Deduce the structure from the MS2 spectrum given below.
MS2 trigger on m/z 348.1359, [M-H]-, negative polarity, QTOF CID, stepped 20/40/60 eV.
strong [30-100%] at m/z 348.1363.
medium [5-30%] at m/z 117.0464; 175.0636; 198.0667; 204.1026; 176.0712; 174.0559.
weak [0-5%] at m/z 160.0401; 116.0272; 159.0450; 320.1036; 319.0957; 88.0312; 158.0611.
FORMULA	C20H19N3O3
SMILES	CCOc1cccc2cc(C(C)NC(=O)c3n[nH]c4ccccc34)oc12
